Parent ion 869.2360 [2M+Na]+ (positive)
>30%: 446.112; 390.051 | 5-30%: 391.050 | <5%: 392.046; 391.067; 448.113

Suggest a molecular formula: C19H23Cl2N5O2. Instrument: Bruker timsTOF Pro 2. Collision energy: 60 eV. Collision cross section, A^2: 284.2.
